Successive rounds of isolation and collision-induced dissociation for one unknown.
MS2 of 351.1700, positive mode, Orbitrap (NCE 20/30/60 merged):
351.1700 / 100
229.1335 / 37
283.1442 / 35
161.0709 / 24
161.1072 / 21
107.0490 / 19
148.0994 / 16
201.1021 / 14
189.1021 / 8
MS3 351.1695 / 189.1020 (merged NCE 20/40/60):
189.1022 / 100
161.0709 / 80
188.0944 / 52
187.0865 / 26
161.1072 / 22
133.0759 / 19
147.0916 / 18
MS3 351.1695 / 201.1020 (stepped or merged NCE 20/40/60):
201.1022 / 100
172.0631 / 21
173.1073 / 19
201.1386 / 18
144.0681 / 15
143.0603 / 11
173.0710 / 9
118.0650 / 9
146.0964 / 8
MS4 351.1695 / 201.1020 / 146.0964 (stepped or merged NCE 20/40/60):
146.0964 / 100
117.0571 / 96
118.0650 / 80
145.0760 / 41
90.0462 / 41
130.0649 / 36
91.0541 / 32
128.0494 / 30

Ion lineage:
C21H23N2O3+, minus C10H10O2 gives C11H13N2O+
C21H23N2O3+, minus C9H10O2 gives C12H13N2O+, minus C2HNO gives C10H12N+
ADDUCT: [M+H]+
FORMULA: C21H22N2O3
SMILES: O=C(COc1ccccc1)Nc1ccc2c(c1)N(C(=O)C1CC1)CCC2
